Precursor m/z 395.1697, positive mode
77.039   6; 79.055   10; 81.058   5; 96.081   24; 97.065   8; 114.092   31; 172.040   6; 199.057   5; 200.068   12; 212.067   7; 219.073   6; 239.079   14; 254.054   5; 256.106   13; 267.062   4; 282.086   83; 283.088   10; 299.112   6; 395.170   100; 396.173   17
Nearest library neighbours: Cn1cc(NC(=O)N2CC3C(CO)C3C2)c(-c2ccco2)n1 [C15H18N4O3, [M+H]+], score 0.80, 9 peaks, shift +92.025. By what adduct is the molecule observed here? [M+H]+. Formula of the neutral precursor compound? C19H21F3N4O2. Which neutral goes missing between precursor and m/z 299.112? C6H8O. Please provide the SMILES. CCc1c(NC(=O)NCC23CC(CO2)C3)cnn1-c1cccc(C(F)(F)F)c1. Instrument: Bruker timsTOF Pro 2. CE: 20/40/60 eV combined. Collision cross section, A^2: 195.5.
